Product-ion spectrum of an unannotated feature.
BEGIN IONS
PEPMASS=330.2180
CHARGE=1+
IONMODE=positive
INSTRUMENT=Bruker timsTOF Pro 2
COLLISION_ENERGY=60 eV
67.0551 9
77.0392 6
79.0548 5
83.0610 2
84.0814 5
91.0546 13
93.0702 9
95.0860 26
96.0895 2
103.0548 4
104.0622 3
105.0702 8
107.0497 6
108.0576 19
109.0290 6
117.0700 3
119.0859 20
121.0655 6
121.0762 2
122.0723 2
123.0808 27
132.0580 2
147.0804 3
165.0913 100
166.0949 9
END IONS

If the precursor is [M+H]+, then M = 330.2180 - 1.0073 = 329.2107 Da.
Q: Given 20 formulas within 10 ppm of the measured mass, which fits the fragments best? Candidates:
C19H27N3O2 +1.2 ppm, 92%
C16H28FN3O3 -2.3 ppm, 90%
C14H28ClN7 +3.8 ppm, 78%
C17H32NO3P -3.8 ppm, 88%
C16H31N3O2S -9.0 ppm, 89%
Parsimony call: C19H27N3O2 (+1.2 ppm, RDBE 8) beats C16H28FN3O3, which covers the fragments equally but needs more heteroatom kinds.
Consistent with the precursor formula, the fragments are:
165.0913 C10H13O2+, loss of C9H15N3
123.0808 C8H11O+, loss of C11H17N3O
121.0655 C8H9O+, loss of C11H19N3O
119.0859 C9H11+, loss of C10H17N3O2
105.0702 C8H9+, loss of C11H19N3O2
95.0860 C7H11+, loss of C12H17N3O2
93.0702 C7H9+, loss of C12H19N3O2
91.0546 C7H7+, loss of C12H21N3O2
67.0551 C5H7+, loss of C14H21N3O2
Bond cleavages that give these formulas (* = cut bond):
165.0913 *C(=O)c1cc(C(C)(C)C)oc1C
Confirmed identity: 1-(5-tert-butyl-2-methylfuran-3-carbonyl)-3-(4-methyl-1H-pyrazol-1-yl)piperidine, C19H27N3O2, c1(C)cnn(C2CCCN(C(=O)c3cc(C(C)(C)C)oc3C)C2)c1
